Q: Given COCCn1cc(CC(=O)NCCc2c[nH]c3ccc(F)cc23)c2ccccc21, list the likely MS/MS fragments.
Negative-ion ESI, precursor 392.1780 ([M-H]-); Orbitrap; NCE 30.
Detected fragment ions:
360.149  100 | 41.998  35 | 177.082  26 | 392.176  17 | 203.061  6 | 334.134  5 | 40.018  3 | 199.086  2
